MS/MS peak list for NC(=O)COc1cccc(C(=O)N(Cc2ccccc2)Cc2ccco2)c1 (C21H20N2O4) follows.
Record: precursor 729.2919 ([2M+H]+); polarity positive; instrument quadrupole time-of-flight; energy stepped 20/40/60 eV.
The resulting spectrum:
5-30%: 297.123,164.070,91.054,81.034 | above 30% of base peak: 365.150,178.050
